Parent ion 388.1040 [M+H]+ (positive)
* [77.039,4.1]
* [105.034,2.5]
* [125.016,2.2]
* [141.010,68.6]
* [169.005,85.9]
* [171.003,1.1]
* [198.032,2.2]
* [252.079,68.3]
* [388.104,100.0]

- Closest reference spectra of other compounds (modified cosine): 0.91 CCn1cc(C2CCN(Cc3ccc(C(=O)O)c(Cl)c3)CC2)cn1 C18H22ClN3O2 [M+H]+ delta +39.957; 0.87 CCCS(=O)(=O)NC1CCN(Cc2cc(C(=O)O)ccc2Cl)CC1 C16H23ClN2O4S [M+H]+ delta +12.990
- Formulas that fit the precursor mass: C17H17ClF3N3O2 (+1.5 ppm), C13H15F6N5S (+3.8 ppm), C13H24ClFN3O3PS (+4.8 ppm), C10H20F3NO11 (-5.5 ppm); 146 CHNOPSFCl formulas within 10 ppm
- Best-fit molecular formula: C17H17ClF3N3O2
- Output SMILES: O=C(O)c1ccc(CN2CCC(n3ccc(C(F)(F)F)n3)CC2)cc1Cl
- Which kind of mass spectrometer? Bruker timsTOF Pro 2
- Collision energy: 20/40/60 eV combined
- CCS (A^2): 184.3
